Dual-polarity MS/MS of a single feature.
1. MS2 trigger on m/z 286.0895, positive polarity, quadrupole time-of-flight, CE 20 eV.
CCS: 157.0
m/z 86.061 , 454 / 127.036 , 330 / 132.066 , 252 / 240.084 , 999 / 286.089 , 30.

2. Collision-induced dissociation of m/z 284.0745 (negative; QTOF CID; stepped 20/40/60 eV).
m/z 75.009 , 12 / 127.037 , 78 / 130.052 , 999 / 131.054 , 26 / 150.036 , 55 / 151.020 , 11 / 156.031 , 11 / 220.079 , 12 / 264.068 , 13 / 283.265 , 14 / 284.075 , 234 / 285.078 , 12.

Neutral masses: 285.0822 from 286.0895 as [M+H]+, 285.0818 from 284.0745 as [M-H]-.
Q: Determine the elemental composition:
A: C13H13F2NO4
Q: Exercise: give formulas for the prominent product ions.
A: from the [M-H]- precursor, 150.036 C8H5FNO-, 130.052 C5H8NO3-, 127.037 C7H5F2-
Q: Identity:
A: rac-(2R,3S)-3-[2-(2,6-difluorophenyl)acetamido]oxolane-2-carboxylic acid
Q: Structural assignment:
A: C(C(=O)NC1CCOC1C(=O)O)c1c(F)cccc1F
